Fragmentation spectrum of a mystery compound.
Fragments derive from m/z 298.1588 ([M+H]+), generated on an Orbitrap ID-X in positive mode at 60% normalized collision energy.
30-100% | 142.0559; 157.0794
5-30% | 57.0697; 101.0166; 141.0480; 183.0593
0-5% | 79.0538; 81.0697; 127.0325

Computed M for [M+H]+: 298.1588 - 1.0073 = 297.1515
Elemental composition C14H23N3O2S (+1.4 ppm, RDBE 5), picked from 12 formulas within 5 ppm.
Annotated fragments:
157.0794 C7H13N2S+, loss of C7H11NO2
142.0559 C6H10N2S+, loss of C8H14NO2
141.0480 C6H9N2S+, loss of C8H15NO2
101.0166 C3H5N2S+, loss of C11H19NO2
57.0697 C4H9+, loss of C10H15N3O2S; butyl cation
Structure: CC(C)(C)c1cnc(NC(=O)NC2CC(O)C2(C)C)s1 (C14H23N3O2S).
